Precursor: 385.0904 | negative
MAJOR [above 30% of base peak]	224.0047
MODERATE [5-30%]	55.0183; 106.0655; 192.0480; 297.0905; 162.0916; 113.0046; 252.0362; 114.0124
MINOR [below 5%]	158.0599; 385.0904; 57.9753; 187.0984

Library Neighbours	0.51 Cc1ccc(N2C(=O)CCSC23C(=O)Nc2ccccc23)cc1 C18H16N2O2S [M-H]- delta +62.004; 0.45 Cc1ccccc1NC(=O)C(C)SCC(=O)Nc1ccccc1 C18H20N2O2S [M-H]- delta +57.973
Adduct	[M-H]-
Formula	C19H19ClN4OS
Precursor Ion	C19H18ClN4OS-
Smiles	Cc1ccc(NC(=O)C(C)Sc2nnc(C)n2-c2cccc(Cl)c2)cc1
Instrument	Orbitrap ID-X
Collision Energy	NCE 20
